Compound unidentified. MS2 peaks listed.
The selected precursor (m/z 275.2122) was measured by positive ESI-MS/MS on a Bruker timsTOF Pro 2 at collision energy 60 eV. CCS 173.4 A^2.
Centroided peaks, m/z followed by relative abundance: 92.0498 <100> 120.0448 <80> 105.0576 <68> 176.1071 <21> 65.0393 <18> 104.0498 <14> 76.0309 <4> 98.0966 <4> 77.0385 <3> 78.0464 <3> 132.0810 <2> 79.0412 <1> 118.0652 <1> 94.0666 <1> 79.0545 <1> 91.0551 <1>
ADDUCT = [M+H]+
FORMULA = C17H26N2O
SMILES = CC(C)CNc1ccc(C(=O)N2CCCCC2C)cc1
